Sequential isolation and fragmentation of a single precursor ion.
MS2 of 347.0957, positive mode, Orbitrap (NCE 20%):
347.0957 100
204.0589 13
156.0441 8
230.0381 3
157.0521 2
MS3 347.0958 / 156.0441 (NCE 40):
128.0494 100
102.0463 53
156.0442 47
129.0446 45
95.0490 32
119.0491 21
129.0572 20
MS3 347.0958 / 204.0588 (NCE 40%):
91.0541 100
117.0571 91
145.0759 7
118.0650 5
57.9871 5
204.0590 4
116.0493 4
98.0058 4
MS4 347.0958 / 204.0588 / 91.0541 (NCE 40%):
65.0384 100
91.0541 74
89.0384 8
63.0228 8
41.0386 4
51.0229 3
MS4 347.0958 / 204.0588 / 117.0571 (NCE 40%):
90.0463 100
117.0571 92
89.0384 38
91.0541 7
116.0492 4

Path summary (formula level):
C19H15N4OS+, minus C9H9N3S gives C10H6NO+
C19H15N4OS+, minus C9H5NO gives C10H10N3S+, minus C3H3N3S gives C7H7+
C19H15N4OS+, minus C9H5NO gives C10H10N3S+, minus C2H3N2S gives C8H7N+
{"adduct": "[M+H]+", "formula": "C19H14N4OS", "smiles": "c1ccc(Cc2nnc3n2N=C(c2cc4ccccc4o2)CS3)cc1"}
